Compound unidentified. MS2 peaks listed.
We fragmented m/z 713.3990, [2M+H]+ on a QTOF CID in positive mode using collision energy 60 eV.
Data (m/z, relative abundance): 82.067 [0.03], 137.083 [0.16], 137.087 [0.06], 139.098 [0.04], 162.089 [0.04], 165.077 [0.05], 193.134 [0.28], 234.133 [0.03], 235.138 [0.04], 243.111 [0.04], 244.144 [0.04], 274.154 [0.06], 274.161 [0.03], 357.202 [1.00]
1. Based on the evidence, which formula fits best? C18H24N6O2
2. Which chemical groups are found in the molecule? amide; methoxy; secondary amine; aniline nitrogen; benzene ring; piperazine
3. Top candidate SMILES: COc1ccccc1N1CCN(C(=O)C2Cn3c(C)nnc3CN2)CC1
